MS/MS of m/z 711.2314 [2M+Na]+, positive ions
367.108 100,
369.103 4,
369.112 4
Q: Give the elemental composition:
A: C18H20N2O3S
Q: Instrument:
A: Bruker timsTOF Pro 2
Q: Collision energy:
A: 20 eV
Q: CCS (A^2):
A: 247.4
